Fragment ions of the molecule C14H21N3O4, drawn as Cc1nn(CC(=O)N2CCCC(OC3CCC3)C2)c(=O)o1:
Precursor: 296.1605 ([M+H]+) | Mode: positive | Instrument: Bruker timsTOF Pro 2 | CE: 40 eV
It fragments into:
(84.0810 100.0) = C5H10N+
(96.0812 36.5) = C6H10N+
(113.0349 34.3) = C4H5N2O2+
(155.0825 23.3)
(137.0714 20.1)
(157.0982 8.3)
(82.0653 8.1) = C5H8N+
(139.0869 6.1)
